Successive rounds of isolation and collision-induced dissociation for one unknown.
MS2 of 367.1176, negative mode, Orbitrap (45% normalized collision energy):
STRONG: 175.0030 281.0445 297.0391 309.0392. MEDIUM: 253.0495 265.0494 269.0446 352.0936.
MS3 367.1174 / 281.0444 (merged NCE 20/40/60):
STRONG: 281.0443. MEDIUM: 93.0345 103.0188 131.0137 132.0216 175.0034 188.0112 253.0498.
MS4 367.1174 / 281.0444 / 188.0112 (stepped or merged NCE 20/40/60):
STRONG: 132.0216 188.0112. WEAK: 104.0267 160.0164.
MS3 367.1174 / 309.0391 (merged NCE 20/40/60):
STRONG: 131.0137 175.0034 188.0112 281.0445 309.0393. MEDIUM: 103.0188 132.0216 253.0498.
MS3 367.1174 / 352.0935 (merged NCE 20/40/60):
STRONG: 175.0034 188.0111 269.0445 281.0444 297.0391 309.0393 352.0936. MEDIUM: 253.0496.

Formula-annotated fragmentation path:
C21H19O6-, minus C5H10O gives C16H9O5-, minus C6H5O gives C10H4O4-
C21H19O6-, minus C4H10 gives C17H9O6-
C21H19O6-, minus CH3 gives C20H16O6-
{"adduct": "[M-H]-", "formula": "C21H20O6", "class": "Flavones", "smiles": "COc1ccc(-c2oc3c(CC=C(C)C)c(O)cc(O)c3c(=O)c2O)cc1", "name": "Icaritin"}
